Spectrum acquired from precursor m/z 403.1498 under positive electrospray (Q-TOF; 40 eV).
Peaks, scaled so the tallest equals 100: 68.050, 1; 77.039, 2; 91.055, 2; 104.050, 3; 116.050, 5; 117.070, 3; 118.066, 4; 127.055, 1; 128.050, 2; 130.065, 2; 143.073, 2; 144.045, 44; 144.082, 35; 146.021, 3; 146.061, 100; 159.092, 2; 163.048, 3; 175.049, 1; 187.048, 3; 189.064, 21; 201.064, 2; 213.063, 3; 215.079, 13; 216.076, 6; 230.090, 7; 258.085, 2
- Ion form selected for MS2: [M+H]+
- Theoretical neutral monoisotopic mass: 402.1416
- What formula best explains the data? C19H17F3N6O
- Sum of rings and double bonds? 13
- Anyone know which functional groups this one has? amide; aniline nitrogen; benzene ring; pyridine; piperazine; trifluoromethyl
- Which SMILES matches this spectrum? O=C(c1cn(-c2ccccc2)nn1)N1CCN(c2ccc(C(F)(F)F)cn2)CC1
